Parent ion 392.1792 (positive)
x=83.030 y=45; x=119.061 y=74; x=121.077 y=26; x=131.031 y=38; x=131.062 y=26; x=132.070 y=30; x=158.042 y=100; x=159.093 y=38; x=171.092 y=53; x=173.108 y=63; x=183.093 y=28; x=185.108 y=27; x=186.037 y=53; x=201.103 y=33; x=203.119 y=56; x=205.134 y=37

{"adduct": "[M+H]+", "candidate_formulas": "C20H23F2N3O3 (+3.0 ppm), C20H23F6N (-4.0 ppm), C13H26FN9S2 (-4.4 ppm); 97 CHNOPSFCl formulas within 10 ppm", "formula": "C20H23F2N3O3", "precursor_ion": "C20H24F2N3O3+", "fragments": "186.037 C8H6F2NO2+, 158.042 C7H6F2NO+, 83.030 C2H5F2O+", "smiles": "O=C(Nc1ccccc1N1CCC(CO)CC1)c1ccnc(OCC(F)F)c1", "instrument": "Bruker timsTOF Pro 2", "collision_energy": "60 eV", "ccs": "197.3"}
